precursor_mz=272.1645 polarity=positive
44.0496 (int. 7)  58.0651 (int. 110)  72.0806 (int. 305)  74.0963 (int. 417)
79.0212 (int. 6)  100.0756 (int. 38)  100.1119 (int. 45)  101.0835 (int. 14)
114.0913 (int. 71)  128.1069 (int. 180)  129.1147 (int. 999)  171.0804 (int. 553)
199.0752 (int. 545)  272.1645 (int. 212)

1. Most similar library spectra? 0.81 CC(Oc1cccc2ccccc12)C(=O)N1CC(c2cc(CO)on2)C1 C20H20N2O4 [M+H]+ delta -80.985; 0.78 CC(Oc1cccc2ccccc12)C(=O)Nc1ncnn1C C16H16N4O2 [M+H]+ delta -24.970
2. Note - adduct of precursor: [M+H]+
3. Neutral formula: C17H21NO2
4. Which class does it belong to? Naphthalenes
5. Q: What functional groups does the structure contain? amide; benzene ring
6. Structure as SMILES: CCN(CC)C(=O)C(C)Oc1cccc2ccccc12
7. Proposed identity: Napropamide
8. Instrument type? Orbitrap ID-X
9. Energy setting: NCE 20%
